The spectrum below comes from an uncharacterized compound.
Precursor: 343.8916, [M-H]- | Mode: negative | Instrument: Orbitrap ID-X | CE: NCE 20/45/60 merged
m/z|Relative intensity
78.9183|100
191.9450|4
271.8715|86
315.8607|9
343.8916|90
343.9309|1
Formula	C11H9Br2NO2
Smiles	CCOC(=O)c1cc2c(Br)cc(Br)cc2[nH]1
